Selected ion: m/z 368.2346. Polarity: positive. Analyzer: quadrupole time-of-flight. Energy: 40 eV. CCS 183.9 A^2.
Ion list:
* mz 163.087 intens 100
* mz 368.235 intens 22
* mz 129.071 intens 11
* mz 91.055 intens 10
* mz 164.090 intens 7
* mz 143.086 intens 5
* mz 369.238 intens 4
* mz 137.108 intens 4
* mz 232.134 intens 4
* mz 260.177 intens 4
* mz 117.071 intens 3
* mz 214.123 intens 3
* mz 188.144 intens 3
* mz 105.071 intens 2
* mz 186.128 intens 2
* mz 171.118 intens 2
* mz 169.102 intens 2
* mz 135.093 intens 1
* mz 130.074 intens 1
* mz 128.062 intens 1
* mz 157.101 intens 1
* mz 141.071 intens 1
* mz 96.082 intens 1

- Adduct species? [M+H]+
- Suggest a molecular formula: C22H29N3O2
- Present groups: amide; alcohol; benzene ring; piperidine; pyrazole
- Structure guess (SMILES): n1(C)nc2c(c1C(=O)N1CCCC(CO)(Cc3ccccc3)C1)CCCC2
